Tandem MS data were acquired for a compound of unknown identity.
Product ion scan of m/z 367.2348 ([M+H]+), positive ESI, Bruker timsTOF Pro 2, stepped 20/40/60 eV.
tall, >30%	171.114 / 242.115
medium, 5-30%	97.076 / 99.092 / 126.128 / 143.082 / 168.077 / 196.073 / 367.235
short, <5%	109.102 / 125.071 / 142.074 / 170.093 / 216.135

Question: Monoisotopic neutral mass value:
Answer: 366.2267
Question: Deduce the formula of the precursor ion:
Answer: C18H31N4O4+
Question: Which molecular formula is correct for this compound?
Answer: C18H30N4O4
Question: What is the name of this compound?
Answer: ethyl 4-[2-({[2-(cyclohex-1-en-1-yl)ethyl]carbamoyl}amino)-2-oxoethyl]piperazine-1-carboxylate
Question: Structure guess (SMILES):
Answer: CCOC(=O)N1CCN(CC(=O)NC(=O)NCCC2=CCCCC2)CC1
